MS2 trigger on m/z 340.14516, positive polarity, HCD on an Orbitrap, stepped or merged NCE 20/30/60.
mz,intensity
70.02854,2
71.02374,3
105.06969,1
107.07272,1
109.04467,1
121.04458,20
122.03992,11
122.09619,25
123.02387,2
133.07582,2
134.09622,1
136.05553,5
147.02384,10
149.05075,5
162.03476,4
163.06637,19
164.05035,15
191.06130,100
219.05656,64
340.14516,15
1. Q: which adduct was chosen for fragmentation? [M+H]+
2. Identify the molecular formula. C19H18FN3O2
3. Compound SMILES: Cc1ccc(C)c(NC(=O)Cn2[nH]c(-c3ccc(F)cc3)cc2=O)c1
4. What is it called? N-(2,5-DIMETHYLPHENYL)-2-[3-(4-FLUOROPHENYL)-5-OXO-2,5-DIHYDRO-1H-PYRAZOL-1-YL]ACETAMIDE
